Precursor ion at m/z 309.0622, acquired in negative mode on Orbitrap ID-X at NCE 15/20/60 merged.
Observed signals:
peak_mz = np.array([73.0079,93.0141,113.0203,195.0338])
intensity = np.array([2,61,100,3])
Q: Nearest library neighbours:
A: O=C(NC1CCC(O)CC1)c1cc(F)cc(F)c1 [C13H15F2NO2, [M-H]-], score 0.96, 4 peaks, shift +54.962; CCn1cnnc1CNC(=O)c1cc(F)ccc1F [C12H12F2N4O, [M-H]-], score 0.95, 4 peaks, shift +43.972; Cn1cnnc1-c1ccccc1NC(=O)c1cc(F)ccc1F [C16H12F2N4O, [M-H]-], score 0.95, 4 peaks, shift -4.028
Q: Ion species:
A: [M-H]-
Q: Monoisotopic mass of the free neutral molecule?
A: 310.0700
Q: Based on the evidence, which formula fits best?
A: C13H12F2N4OS
Q: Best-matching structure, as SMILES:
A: Cc1nnc(N2CC(NC(=O)c3c(F)cccc3F)C2)s1
